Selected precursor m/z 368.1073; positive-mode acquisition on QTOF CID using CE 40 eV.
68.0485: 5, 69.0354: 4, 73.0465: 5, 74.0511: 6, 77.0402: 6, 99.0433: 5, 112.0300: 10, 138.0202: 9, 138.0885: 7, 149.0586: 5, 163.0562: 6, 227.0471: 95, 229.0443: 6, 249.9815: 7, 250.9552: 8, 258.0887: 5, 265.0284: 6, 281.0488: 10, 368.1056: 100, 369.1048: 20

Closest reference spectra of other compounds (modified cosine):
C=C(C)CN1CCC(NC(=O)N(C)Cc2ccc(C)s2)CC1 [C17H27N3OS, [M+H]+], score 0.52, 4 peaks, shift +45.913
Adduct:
[M+Na]+
Neutral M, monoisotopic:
345.1181
Possible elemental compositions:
C14H23N3O3S2 (0.0 ppm), C12H24ClNO8 (-2.8 ppm), C17H19N3O3S (+9.8 ppm); 68 CHNOPSFCl formulas within 10 ppm
Suggest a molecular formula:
C14H23N3O3S2
Fragment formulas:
258.0887 C8H17N3NaO3S+, 227.0471 C7H12N2NaO3S+, 138.0885 C6H13NNaO+, 69.0354 C4H5O+, 68.0485 C4H6N+
Present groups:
sulfonamide; urea; piperidine; thiophene
SMILES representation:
CC(c1cccs1)N(C)C(=O)NC1CCN(S(C)(=O)=O)CC1
Name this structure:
1-(1-methanesulfonylpiperidin-4-yl)-3-methyl-3-[1-(thiophen-2-yl)ethyl]urea
